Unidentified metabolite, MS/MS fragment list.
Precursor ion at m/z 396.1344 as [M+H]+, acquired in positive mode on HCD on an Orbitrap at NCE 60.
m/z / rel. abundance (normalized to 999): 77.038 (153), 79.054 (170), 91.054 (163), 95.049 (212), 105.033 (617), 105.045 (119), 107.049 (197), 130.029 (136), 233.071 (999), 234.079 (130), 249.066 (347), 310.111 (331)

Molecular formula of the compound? C24H17N3O3
Proposed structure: CN1C(=O)c2ccccc2-n2c(nc3ccccc3c2=O)C12OC2c1ccccc1
